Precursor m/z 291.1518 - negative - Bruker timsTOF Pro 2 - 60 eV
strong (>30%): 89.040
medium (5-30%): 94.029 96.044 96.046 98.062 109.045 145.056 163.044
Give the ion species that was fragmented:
[M-H]-
Q: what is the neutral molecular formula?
C16H21FN2O2
Substructures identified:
amide, lactam, benzene ring, aryl fluoride
Structure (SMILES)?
C1CCC(C(=O)NC(CC)c2ccc(C)c(F)c2)NC1=O
Known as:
(2R)-N-[(1S)-1-(3-fluoro-4-methylphenyl)propyl]-6-oxopiperidine-2-carboxamide
